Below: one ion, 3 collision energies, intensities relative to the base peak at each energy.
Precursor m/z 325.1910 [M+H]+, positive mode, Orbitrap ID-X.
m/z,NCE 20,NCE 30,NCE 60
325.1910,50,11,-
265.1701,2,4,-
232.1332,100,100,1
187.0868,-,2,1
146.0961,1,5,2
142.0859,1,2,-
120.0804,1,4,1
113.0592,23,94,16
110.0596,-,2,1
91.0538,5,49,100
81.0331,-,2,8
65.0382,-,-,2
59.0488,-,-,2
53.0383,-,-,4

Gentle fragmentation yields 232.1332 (C14H18NO2+) as the main ion, while stronger fragmentation makes 91.0538 (C7H7+) the main ion.
State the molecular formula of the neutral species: C20H24N2O2. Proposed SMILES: COC(=O)C1(Nc2ccccc2)CCN(Cc2ccccc2)CC1.
